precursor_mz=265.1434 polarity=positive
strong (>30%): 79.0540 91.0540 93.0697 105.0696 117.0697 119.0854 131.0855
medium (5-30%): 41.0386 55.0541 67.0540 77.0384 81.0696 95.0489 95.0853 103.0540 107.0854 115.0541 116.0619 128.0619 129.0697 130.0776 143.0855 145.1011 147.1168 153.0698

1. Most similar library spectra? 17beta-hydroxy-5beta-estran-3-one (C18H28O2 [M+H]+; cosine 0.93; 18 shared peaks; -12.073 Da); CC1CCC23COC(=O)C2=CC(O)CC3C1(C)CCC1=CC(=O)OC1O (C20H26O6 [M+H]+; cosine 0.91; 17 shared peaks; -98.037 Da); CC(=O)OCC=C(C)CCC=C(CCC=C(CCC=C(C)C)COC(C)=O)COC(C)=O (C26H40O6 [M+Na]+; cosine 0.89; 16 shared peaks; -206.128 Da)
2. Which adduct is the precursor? [M+H]+
3. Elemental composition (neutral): C15H20O4
4. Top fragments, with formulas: 105.0696 C8H9+; 93.0697 C7H9+; 91.0540 C7H7+
5. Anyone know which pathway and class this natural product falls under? Terpenoids / Sesquiterpenoids / Secogermacrane sesquiterpenoids
6. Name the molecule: (4R)-3-methylidene-4-[(E)-3-methyl-4-(4-methyl-5-oxooxolan-2-yl)but-2-enyl]oxolan-2-one
7. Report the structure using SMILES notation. C=C1C(=O)OCC1CC=C(C)CC1CC(C)C(=O)O1
8. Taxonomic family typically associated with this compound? Asteraceae
9. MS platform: Orbitrap ID-X
10. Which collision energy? NCE 60%
